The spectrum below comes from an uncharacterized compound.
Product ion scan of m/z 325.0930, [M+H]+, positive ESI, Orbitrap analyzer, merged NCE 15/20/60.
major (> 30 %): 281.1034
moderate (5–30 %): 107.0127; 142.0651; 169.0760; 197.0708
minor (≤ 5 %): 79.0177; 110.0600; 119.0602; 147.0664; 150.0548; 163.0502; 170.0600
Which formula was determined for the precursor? C16H13N4O4+. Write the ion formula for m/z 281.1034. C15H13N4O2+. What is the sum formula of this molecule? C16H12N4O4. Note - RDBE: 13. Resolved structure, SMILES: O=C(O)c1nnn(-c2ccc3c(c2)OCCO3)c1-c1ccccn1. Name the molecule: 1-(2,3-DIHYDRO-1,4-BENZODIOXIN-6-YL)-5-(PYRIDIN-2-YL)-1H-1,2,3-TRIAZOLE-4-CARBOXYLIC ACID.
